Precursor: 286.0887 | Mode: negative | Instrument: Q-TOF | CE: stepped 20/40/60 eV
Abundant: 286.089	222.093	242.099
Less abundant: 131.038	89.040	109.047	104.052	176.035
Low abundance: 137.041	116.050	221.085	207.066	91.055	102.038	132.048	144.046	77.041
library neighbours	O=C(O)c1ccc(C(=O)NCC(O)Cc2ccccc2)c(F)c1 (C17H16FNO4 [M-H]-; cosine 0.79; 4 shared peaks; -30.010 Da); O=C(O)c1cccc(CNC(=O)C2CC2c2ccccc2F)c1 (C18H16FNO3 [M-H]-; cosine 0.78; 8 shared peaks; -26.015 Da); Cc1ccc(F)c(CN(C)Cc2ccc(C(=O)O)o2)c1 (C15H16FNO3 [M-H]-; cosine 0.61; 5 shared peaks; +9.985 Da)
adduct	[M-H]-
candidate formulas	C8H16ClF2N5O2 (-0.3 ppm), C16H14FNO3 (+0.7 ppm), C12H13N7S (+2.3 ppm), C11H23ClFNS2 (+5.3 ppm), C9H11F2N7O2 (+6.1 ppm); 34 CHNOPSFCl formulas within 10 ppm
formula	C16H14FNO3
neutral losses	CO2 (carbon dioxide) to 242.099
smiles	Cc1ccc(F)c(C(=O)NCc2cccc(C(=O)O)c2)c1
